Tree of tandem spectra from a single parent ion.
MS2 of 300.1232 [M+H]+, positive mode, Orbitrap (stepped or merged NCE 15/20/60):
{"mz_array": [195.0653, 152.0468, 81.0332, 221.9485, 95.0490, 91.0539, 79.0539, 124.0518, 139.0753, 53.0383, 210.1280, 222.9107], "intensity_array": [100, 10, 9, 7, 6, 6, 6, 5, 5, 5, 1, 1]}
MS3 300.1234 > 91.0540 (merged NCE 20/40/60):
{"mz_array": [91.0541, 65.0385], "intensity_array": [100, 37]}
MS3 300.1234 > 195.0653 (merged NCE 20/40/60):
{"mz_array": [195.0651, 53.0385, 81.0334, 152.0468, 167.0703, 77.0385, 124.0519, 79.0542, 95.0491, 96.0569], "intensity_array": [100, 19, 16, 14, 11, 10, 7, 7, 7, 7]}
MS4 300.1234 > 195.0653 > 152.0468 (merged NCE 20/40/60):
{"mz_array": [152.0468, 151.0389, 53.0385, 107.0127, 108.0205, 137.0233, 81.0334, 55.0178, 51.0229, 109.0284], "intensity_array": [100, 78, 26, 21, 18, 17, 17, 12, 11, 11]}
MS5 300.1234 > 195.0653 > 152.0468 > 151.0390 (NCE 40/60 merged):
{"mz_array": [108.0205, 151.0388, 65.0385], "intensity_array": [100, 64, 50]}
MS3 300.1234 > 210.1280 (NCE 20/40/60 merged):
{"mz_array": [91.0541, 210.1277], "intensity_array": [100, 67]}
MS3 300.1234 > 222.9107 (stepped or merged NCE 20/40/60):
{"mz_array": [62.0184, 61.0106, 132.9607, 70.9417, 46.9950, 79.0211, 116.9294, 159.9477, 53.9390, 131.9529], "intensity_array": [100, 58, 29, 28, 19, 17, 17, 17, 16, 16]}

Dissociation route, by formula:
C17H18NO4+ -(C10H11NO4)-> C7H7+
C17H18NO4+ -(C2H2O4)-> C15H16N+
formula	C17H17NO4
smiles	O=C(O)CC(NC(=O)OCc1ccccc1)c1ccccc1
